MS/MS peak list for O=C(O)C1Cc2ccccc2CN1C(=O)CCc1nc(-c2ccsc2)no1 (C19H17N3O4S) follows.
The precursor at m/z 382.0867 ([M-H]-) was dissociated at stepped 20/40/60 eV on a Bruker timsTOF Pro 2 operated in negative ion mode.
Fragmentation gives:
98.024; 5 | 105.070; 3 | 107.991; 3 | 130.066; 4 | 164.005; 10
174.092; 5 | 176.072; 100 | 205.007; 6 | 338.096; 39 | 382.086; 52
Ion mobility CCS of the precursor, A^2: 208.7
